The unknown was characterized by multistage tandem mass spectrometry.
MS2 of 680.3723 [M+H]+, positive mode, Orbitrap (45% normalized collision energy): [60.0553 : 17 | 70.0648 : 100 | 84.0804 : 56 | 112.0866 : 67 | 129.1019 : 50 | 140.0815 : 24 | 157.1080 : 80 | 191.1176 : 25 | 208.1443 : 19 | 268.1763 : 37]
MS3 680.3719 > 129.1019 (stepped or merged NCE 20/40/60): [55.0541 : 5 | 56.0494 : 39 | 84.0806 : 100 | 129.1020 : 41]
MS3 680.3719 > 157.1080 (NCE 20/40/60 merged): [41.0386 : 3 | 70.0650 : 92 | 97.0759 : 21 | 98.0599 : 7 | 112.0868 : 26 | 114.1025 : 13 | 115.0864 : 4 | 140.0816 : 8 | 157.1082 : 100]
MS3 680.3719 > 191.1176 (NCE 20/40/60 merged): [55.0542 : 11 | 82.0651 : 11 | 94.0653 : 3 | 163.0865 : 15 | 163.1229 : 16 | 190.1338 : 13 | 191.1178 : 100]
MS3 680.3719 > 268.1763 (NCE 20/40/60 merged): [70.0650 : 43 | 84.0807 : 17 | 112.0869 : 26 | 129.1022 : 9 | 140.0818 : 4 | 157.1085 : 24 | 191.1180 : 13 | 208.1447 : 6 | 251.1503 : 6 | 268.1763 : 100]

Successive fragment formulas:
C30H50N9O9+ -(C24H37N7O8)-> C6H13N2O+
C30H50N9O9+ -(C24H37N5O8)-> C6H13N4O+
C30H50N9O9+ -(C18H28N4O7)-> C12H22N5O2+
{"formula": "C30H49N9O9", "class": "Organic acids and derivatives > Carboxylic acids and derivatives > Amino acids, peptides, and analogues", "smiles": "CC(C)C(NC(=O)C(CC(=O)O)NC(=O)C(CCCCN)NC(=O)C(N)CCCN=C(N)N)C(=O)NC(Cc1ccc(O)cc1)C(=O)O", "name": "Thymopentin"}
